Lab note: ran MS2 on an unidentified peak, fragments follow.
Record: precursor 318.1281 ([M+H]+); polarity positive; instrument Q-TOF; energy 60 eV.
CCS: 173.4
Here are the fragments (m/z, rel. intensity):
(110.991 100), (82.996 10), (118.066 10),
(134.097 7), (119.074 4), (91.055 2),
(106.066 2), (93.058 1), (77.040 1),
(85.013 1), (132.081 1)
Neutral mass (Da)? 317.1198
Assign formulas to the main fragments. 118.066 C8H8N+, 110.991 C5H3OS+, 82.996 C4H3S+
Which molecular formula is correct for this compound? C16H19N3O2S
Ring/double-bond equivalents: 9
Deduced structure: CC(CNc1ccccc1)NC(=O)CNC(=O)c1ccsc1
